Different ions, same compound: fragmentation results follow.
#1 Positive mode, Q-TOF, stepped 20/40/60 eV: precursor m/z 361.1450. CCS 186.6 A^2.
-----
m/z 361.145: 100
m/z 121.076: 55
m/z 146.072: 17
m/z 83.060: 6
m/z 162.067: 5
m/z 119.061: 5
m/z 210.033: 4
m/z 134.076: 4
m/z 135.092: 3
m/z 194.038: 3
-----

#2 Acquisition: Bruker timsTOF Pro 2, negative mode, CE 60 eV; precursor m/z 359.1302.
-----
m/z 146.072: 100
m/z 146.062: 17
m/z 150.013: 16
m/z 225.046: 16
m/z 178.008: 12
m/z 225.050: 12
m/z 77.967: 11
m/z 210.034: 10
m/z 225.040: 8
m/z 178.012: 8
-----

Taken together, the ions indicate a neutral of 360.1377 from 361.1450 as [M+H]+, 360.1375 from 359.1302 as [M-H]-.
FORMULA	C16H20N6O2S
FRAGMENTS	from the [M-H]- precursor, 210.034 C8H8N3O2S-; 178.008 C7H4N3OS-; 150.013 C6H4N3S-; 146.072 C8H8N3-; 77.967 NO2S-
SMILES	Cc1nn(C)c2ncc(S(=O)(=O)NCC3CCn4ccnc4C3)cc12
